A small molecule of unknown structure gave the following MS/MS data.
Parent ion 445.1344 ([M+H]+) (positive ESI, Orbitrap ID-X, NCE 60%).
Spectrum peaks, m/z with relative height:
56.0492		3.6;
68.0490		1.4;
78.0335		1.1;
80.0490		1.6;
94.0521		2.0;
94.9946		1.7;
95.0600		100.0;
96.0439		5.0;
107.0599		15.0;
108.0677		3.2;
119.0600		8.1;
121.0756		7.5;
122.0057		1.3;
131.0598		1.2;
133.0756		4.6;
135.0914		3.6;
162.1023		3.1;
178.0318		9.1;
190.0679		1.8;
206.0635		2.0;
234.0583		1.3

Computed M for [M+H]+: 445.1344 - 1.0073 = 444.1271
formula_candidates=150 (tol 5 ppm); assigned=C21H24N4O3S2; error=-4.2 ppm; rdbe=12
What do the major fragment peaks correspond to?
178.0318 C9H8NOS+, loss of C12H17N3O2S
133.0756 C8H9N2+, loss of C13H16N2O3S2
121.0756 C7H9N2+, loss of C14H16N2O3S2
119.0600 C7H7N2+, loss of C14H18N2O3S2
107.0599 C6H7N2+, loss of C15H18N2O3S2
96.0439 C5H6NO+, loss of C16H19N3O2S2
95.0600 C5H7N2+, loss of C16H18N2O3S2
Proposed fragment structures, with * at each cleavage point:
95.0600 *N(*)c1ccccn1
Identification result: 1-{[5-(2-CYCLOPENTYL-1,3-OXAZOL-5-YL)THIOPHEN-2-YL]SULFONYL}-4-(PYRIDIN-2-YL)PIPERAZINE (C21H24N4O3S2) with SMILES O=S(=O)(c1ccc(-c2cnc(C3CCCC3)o2)s1)N1CCN(c2ccccn2)CC1.
